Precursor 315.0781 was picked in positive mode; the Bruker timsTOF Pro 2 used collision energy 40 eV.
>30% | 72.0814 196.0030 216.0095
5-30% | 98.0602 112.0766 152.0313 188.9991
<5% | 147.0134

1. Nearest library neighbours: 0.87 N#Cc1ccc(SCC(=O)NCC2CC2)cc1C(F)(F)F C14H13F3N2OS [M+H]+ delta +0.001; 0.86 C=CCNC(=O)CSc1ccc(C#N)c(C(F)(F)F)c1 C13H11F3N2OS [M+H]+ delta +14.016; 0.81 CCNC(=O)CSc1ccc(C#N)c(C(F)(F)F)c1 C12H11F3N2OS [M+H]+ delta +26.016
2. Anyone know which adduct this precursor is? [M+H]+
3. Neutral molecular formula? C14H13F3N2OS
4. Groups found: amide; nitrile; thioether; benzene ring; trifluoromethyl
5. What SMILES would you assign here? C(#N)c1ccc(SCC(=O)N(C)C2CC2)cc1C(F)(F)F
